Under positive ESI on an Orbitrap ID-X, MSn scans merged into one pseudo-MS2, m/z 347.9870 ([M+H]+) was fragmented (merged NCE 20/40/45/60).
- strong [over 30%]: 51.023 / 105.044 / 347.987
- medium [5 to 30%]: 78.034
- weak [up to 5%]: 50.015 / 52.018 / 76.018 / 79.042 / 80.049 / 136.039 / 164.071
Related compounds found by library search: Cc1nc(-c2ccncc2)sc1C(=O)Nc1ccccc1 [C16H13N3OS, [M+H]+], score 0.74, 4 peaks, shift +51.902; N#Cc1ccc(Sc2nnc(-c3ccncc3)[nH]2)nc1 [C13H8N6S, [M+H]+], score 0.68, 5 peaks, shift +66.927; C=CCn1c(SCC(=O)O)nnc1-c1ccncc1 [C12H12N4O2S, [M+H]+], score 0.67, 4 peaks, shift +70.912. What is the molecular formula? C14H7Cl2N5S. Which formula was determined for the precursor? C14H8Cl2N5S+. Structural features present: benzene ring, pyridine, aryl chloride. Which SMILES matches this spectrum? Clc1ccc(-c2nn3c(-c4ccncc4)nnc3s2)c(Cl)c1.
